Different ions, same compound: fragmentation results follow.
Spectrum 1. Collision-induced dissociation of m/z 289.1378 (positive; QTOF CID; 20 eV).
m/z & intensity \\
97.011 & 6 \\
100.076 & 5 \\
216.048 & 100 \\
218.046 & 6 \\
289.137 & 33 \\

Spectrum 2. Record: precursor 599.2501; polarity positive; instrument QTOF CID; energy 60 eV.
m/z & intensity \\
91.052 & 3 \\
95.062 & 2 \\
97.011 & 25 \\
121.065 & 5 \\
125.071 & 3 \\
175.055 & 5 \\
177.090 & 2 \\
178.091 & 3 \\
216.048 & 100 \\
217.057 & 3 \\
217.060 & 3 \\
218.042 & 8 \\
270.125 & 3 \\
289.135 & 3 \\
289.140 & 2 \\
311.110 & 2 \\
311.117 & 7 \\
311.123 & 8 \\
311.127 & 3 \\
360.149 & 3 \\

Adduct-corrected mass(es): 288.1305 from 289.1378 as [M+H]+, 288.1304 from 599.2501 as [2M+Na]+.
- Molecular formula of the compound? C16H20N2OS
- Assign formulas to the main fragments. from the [M+H]+ precursor, 216.048 C12H10NOS+, 100.076 C5H10NO+, 97.011 C5H5S+
- Compound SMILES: CCN(CC)C(=O)c1ccc(NCc2cccs2)cc1
- What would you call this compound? N,N-diethyl-4-{[(thiophen-2-yl)methyl]amino}benzamide
